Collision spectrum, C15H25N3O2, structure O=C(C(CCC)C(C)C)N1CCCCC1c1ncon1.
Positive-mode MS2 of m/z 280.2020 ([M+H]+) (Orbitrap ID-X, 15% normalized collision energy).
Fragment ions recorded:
<peaks>
57.0699,44
84.0808,14
99.1168,9
154.0975,100
280.2022,14
</peaks>
